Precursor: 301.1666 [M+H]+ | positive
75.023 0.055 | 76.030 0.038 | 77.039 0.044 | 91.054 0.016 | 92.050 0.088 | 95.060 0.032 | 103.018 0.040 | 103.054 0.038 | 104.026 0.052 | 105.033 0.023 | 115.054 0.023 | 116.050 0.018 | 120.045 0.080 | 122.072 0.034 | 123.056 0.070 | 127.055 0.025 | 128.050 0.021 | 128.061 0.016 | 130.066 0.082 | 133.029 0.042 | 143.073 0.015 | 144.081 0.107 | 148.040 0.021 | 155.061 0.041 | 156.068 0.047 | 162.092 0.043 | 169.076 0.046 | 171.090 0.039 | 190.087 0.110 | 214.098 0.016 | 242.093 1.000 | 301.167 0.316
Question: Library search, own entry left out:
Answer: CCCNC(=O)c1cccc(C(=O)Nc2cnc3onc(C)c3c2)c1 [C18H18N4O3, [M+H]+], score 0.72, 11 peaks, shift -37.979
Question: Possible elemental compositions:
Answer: C11H23F3N4S (-0.8 ppm), C10H26Cl2N6 (-0.9 ppm), C16H20N4O2 (+2.3 ppm); 25 CHNOPSFCl formulas within 10 ppm
Question: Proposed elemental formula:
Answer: C16H20N4O2
Question: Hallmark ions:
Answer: 77.039 = phenyl
Question: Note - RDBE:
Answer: 9
Question: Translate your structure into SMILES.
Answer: CCCNC(=O)c1cccc(C(=O)Nc2c(C)n[nH]c2C)c1
Question: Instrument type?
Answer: Bruker timsTOF Pro 2
Question: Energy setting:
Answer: stepped 20/40/60 eV
Question: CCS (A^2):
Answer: 189.2
